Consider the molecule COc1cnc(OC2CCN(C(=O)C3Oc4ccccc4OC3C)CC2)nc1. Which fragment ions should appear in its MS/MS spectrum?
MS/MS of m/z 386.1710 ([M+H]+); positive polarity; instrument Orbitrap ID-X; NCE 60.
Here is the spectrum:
m/z 55.0539 (23) [C4H7+]
m/z 56.0492 (53) [C3H6N+]
m/z 67.0539 (141) [C5H7+]
m/z 69.0332 (93) [C4H5O+]
m/z 82.0648 (27) [C5H8N+]
m/z 84.0441 (21) [C4H6NO+]
m/z 84.0804 (491) [C5H10N+]
m/z 98.0597 (22) [C5H8NO+]
m/z 107.0488 (129) [C7H7O+]
m/z 109.0281 (146) [C6H5O2+]
m/z 110.0597 (48) [C6H8NO+]
m/z 112.0265 (28) [C4H4N2O2+]
m/z 121.0281 (33) [C7H5O2+]
m/z 121.0646 (90) [C8H9O+]
m/z 127.0499 (537) [C5H7N2O2+]
m/z 135.0439 (32) [C8H7O2+]
m/z 136.0756 (48) [C8H10NO+]
m/z 149.0595 (1000) [C9H9O2+]
m/z 152.1068 (194) [C9H14NO+]
